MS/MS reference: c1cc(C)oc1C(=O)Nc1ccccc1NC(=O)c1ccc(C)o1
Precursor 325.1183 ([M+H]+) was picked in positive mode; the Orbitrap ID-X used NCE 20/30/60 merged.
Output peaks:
ProductMz intensity
307.1085 3
243.0768 10
199.0866 28
157.0758 6
156.0679 3
109.0280 100
91.0538 7
53.0383 8
